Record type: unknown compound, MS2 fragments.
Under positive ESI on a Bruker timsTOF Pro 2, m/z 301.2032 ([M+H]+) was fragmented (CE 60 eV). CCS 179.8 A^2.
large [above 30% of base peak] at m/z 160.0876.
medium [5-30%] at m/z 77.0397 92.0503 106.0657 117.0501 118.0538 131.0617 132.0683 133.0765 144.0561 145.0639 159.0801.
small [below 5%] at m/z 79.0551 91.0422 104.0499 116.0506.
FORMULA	C17H24N4O
SMILES	n1c(C)c2cc(CN3CCOC(C4CCC4)C3)cnc2n1C
